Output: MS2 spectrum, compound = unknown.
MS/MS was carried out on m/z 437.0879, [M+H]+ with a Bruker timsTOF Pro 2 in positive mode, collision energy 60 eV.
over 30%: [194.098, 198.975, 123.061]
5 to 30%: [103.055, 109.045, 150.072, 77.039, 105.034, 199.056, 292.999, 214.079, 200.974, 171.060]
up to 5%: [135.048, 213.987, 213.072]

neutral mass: 436.0798
precursor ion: C20H23BrFN2O3+
fragments: 198.975 C8H8BrO+; 194.098 C11H13FNO+; 150.072 C9H9FN+; 135.048 C8H6FN+; 109.045 C7H6F+; 105.034 C7H5O+
diagnostic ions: 109.045 = fluorobenzyl
formula: C20H22BrFN2O3
rdbe: 10
groups: amide; methoxy; tertiary amine; benzene ring; morpholine; aryl fluoride; aryl bromide
smiles: c1(CNC(=O)C(c2ccccc2F)N2CCOCC2)ccc(OC)c(Br)c1
name: N-[(3-bromo-4-methoxyphenyl)methyl]-2-(2-fluorophenyl)-2-(morpholin-4-yl)acetamide
